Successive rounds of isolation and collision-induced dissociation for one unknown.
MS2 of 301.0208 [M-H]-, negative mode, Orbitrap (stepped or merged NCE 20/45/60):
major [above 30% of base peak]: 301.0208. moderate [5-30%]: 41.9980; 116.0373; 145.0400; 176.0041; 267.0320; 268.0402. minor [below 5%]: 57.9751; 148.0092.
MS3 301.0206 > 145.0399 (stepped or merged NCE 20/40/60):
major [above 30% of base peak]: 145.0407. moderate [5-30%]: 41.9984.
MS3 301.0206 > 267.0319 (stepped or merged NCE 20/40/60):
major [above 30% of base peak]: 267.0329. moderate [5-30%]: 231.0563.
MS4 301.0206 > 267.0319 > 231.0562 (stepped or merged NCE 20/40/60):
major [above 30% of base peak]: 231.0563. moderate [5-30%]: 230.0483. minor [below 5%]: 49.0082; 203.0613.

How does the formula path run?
C15H10ClN2OS- -(C7H5ClS)-> C8H5N2O-
C15H10ClN2OS- -(H2S)-> C15H8ClN2O- -(ClH)-> C15H7N2O-
What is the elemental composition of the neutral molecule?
C15H11ClN2OS
Connectivity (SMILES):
O=c1nc(SCc2cccc(Cl)c2)[nH]c2ccccc12
